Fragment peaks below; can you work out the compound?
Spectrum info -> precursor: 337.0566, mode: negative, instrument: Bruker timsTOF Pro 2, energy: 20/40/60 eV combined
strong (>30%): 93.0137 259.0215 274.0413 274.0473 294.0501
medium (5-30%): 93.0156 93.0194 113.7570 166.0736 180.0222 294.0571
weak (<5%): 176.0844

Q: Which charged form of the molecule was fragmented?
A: [M-H]-
Q: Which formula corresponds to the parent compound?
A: C16H13ClF2N2O2
Q: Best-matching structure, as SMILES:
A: CC(NC(=O)c1ccc(F)cc1F)(C(N)=O)c1cccc(Cl)c1
